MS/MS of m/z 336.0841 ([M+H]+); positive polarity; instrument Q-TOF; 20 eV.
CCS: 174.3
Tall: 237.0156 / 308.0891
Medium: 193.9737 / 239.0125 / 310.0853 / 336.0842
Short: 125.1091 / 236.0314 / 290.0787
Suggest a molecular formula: C15H17N3O2S2
What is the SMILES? CC(C)C1C(=O)NCCN1C(=O)c1csc(-c2cccs2)n1
